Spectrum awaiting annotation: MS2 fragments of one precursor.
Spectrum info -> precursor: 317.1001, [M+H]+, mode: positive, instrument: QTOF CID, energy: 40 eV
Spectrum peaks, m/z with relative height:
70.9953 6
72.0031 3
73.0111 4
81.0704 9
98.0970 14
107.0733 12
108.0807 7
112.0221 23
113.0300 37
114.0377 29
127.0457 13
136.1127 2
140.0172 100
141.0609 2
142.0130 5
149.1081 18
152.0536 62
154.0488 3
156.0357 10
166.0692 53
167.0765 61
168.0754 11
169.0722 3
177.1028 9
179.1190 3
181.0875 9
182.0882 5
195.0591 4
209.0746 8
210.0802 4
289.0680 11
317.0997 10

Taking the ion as [M+H]+, the neutral mass is 317.1001 - 1.0073 = 316.0928 Da.
For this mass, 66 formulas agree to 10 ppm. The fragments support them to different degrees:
C8H15F3N6O2S -0.3 ppm, 98%
C11H14F2N6OS +3.3 ppm, 99%
C13H20N2O3S2 +4.1 ppm, 99%
Result: C13H20N2O3S2 (+4.1 ppm, RDBE 5). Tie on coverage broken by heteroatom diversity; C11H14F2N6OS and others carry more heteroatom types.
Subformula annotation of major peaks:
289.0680 C11H17N2O3S2+, loss of ethylene (C2H4)
140.0172 C6H6NOS+, loss of C7H15NO2S
114.0377 C5H8NS+, loss of C8H13NO3S
113.0300 C5H7NS+, loss of C8H14NO3S
112.0221 C5H6NS+, loss of C8H15NO3S
107.0733 C7H9N+, loss of C6H12NO3S2
98.0970 C6H12N+, loss of C7H9NO3S2
Here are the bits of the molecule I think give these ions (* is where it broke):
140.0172 *C(=O)c1sc(C)nc1C
114.0377 *c1sc(C)nc1C
113.0300 *c1sc(C)nc1C
112.0221 *c1sc(C)nc1C
Thus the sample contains N-{[1-(methanesulfonylmethyl)cyclobutyl]methyl}-2,4-dimethyl-1,3-thiazole-5-carboxamide (C13H20N2O3S2), drawn as Cc1nc(C)c(C(=O)NCC2(CS(C)(=O)=O)CCC2)s1.
